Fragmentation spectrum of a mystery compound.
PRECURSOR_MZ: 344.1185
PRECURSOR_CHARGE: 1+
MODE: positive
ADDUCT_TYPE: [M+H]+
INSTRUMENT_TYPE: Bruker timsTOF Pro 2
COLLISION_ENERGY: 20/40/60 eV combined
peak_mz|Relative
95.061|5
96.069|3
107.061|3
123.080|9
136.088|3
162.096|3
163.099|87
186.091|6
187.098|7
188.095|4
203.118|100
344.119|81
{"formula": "C16H17N5O2S", "groups": "sulfonamide; benzene ring; pyrazole; pyrimidine", "smiles": "Cc1cc(C)nc(-n2nc(C)cc2NS(=O)(=O)c2ccccc2)n1"}
